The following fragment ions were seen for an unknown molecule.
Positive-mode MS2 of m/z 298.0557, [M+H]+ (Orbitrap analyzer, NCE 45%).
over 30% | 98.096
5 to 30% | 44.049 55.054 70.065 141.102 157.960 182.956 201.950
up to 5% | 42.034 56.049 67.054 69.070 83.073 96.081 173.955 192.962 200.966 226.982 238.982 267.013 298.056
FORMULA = C12H16BrN3O
GROUPS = amide, tertiary amine, pyridine, piperidine, aryl bromide
SMILES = CN1CCC(NC(=O)c2ncccc2Br)CC1
